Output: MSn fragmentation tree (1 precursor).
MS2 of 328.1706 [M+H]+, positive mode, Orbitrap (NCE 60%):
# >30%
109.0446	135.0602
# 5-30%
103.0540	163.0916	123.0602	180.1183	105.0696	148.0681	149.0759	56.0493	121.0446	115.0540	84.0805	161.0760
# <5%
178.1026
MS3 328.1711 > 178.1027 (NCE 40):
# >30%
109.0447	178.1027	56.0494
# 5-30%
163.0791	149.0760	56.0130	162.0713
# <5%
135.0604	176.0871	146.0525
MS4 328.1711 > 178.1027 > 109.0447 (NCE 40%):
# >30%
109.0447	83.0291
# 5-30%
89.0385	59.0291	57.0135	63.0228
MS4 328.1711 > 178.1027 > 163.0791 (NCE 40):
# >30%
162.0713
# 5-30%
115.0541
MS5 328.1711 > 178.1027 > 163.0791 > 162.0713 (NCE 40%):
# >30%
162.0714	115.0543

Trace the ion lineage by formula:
C20H23FNO2+ -(C9H10O2)-> C11H13FN+ -(C4H7N)-> C7H6F+
C20H23FNO2+ -(C9H10O2)-> C11H13FN+ -(CH3)-> C10H10FN+ -(H)-> C10H9FN+
- Molecular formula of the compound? C20H22FNO2
- Suggested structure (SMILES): O=C(C(O)Cc1ccccc1)N1CCC(c2ccc(F)cc2)CC1
